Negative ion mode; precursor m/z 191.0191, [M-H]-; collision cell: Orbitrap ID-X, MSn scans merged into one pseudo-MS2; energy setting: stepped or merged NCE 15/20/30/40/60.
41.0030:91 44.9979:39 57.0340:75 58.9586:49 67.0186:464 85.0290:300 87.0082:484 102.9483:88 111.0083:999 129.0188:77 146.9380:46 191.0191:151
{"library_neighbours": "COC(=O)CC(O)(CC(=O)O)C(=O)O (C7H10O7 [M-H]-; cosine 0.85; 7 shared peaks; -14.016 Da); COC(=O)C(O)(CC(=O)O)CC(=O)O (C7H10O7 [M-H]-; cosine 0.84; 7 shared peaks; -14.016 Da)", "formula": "C6H8O7", "fragments": "111.0083 C5H3O3-; 87.0082 C3H3O3-; 85.0290 C4H5O2-; 67.0186 C4H3O-; 41.0030 C2HO-", "np_class": "Fatty acids / Fatty Acids and Conjugates", "groups": "carboxylic acid, alcohol", "smiles": "C(=O)(O)CC(O)(CC(=O)O)C(=O)O", "name": "citric acid", "reported_from": "Caenorhabditis elegans, Aronia melanocarpa, Vaccinium macrocarpon and others"}
